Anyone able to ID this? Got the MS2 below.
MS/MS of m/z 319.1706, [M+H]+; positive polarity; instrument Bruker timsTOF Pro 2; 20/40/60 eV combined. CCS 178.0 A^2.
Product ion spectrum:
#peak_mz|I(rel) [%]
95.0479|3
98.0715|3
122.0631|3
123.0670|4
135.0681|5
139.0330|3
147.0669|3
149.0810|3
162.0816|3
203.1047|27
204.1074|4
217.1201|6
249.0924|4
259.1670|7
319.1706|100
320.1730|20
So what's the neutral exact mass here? 318.1627. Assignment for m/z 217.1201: C10H13N6+. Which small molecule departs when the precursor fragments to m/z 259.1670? C2H4S. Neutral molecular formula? C15H22N6S. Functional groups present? aniline nitrogen, thioether, pyrazole, pyrimidine. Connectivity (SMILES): Cc1cc(N)n(-c2cc(N3CCSC(C(C)C)C3)ncn2)n1.
